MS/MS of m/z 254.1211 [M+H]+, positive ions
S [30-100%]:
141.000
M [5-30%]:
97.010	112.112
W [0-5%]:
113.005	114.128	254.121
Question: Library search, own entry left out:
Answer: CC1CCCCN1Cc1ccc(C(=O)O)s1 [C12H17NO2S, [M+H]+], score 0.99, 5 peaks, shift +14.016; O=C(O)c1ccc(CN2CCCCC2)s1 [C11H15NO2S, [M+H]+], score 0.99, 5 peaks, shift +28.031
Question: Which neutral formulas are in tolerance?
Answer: C13H19NO2S (+0.7 ppm), C8H20ClN5S (+4.1 ppm), C8H14F3N5O (-4.8 ppm); 7 CHNOPSFCl formulas within 5 ppm
Question: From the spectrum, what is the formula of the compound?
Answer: C13H19NO2S
Question: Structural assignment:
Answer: CC1CCCC(C)N1Cc1ccc(C(=O)O)s1
Question: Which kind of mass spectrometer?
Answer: Orbitrap ID-X
Question: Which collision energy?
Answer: NCE 30
